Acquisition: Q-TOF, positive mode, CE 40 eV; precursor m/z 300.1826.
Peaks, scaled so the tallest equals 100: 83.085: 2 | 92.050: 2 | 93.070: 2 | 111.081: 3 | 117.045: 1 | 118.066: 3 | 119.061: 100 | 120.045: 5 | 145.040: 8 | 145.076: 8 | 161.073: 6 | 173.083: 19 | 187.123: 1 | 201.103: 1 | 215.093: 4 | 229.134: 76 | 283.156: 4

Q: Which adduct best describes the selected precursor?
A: [M+H]+
Q: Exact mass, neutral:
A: 299.1746
Q: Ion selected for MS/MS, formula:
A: C16H22N5O+
Q: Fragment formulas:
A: 283.156 C16H19N4O+, 215.093 C11H11N4O+, 173.083 C9H9N4+, 120.045 C7H6NO+, 118.066 C8H8N+
Q: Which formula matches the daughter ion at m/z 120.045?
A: C7H6NO+
Q: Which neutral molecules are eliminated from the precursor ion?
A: H3N (ammonia) to 283.156
Q: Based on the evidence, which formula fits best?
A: C16H21N5O
Q: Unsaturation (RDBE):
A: 9
Q: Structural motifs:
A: amide; primary amine; benzene ring
Q: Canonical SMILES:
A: NCc1nc(-c2ccc(NC(=O)CCC3CCC3)cc2)n[nH]1
